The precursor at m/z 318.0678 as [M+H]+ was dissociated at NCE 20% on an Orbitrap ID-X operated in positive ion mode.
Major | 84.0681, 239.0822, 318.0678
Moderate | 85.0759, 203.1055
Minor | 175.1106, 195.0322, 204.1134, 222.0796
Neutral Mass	317.0601
Candidate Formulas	C12H13ClF5NO (-0.2 ppm), C12H16ClN3O3S (+1.4 ppm), C10H18ClFNO5P (+3.2 ppm), C17H13ClFNO2 (-4.3 ppm); 36 CHNOPSFCl formulas within 5 ppm
Formula	C12H16ClN3O3S
Class	Benzene and substituted derivatives / Sulfanilides
Smiles	c1(C)c(OCC2=NCCN2)ccc(Cl)c1NS(C)(=O)=O
Name	Dabuzalgron
